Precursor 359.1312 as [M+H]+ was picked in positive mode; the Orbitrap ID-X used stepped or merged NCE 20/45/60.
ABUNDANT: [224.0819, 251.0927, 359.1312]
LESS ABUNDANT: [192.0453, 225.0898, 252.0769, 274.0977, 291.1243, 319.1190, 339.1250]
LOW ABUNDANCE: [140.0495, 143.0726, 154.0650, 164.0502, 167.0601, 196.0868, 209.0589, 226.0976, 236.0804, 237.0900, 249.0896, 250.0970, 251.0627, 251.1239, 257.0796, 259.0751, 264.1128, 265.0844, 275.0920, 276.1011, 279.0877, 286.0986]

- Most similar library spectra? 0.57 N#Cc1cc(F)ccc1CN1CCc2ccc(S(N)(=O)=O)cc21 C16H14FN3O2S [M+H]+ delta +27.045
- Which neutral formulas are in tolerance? C18H16F2N4O2 (-0.6 ppm), C15H25F3O2S2 (-2.5 ppm), C14H23N4O3PS (+3.0 ppm), C17H20F2O6 (+3.2 ppm); 48 CHNOPSFCl formulas within 5 ppm
- Formula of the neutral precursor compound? C18H16F2N4O2
- Fragment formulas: 319.1190 C18H15N4O2+, 251.0927 C14H11N4O+, 224.0819 C13H10N3O+
- Which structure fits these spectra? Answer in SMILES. Cn1c(=O)[nH]c2ncc(-c3cccc(C(=O)NC4(C(F)F)CC4)c3)cc21
